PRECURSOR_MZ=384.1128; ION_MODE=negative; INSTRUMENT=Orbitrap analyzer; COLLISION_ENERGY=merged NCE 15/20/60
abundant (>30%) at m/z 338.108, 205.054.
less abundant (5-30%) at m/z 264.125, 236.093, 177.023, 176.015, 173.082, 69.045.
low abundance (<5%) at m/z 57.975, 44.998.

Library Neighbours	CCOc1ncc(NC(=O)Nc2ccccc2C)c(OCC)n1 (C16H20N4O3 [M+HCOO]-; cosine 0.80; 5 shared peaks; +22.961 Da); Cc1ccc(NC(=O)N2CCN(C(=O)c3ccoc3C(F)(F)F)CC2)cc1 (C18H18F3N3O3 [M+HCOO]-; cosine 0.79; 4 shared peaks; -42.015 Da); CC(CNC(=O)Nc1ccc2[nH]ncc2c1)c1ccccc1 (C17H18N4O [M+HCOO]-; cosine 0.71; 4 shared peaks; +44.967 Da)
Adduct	[M+HCOO]-
Neutral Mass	339.1154
Formula	C17H17N5OS
Smiles	n1(CC)c(SCC(=O)Nc2ccccc2)nnc1-c1cccnc1
